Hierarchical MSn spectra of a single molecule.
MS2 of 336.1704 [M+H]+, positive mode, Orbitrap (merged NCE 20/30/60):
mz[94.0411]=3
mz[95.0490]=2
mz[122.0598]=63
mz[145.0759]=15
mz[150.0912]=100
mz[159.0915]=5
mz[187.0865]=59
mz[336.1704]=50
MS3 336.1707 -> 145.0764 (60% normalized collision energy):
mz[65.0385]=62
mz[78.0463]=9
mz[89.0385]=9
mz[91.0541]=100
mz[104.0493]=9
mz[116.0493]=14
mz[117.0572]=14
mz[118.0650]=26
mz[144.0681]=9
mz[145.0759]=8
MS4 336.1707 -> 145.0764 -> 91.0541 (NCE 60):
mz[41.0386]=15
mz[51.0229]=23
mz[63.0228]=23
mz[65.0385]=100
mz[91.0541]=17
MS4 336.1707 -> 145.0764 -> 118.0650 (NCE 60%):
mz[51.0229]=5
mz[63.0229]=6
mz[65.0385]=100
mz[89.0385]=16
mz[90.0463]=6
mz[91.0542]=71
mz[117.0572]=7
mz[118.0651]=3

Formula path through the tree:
C20H22N3O2+ -(C11H13NO2)-> C9H9N2+ -(C2H2N2)-> C7H7+
C20H22N3O2+ -(C11H13NO2)-> C9H9N2+ -(CHN)-> C8H8N+
1. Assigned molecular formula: C20H21N3O2
2. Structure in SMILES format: CCOc1ccc(N2CC(c3nc4ccc(C)cc4[nH]3)CC2=O)cc1
